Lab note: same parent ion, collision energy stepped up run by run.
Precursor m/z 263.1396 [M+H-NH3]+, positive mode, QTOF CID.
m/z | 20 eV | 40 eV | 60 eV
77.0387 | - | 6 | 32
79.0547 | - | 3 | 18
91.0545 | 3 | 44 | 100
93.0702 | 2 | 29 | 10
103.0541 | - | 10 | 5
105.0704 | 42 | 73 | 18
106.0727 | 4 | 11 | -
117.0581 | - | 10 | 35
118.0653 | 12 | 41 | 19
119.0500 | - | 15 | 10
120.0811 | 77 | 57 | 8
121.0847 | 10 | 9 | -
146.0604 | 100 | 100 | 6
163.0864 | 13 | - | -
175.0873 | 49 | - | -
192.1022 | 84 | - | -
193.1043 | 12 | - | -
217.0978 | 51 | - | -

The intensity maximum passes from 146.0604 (C9H8NO+) at low energy to 91.0545 (C7H7+) at high energy.
{"fragments": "217.0978 C12H13N2O2+; 192.1022 C11H14NO2+; 175.0873 C10H11N2O+; 163.0864 C9H11N2O+; 146.0604 C9H8NO+; 120.0811 C8H10N+; 119.0500 C8H7O+; 118.0653 C8H8N+", "formula": "C14H21N3O3", "smiles": "CCOCc1ccccc1CNC(=O)NCCC(N)=O", "name": "3-[({[2-(ethoxymethyl)phenyl]methyl}carbamoyl)amino]propanamide"}
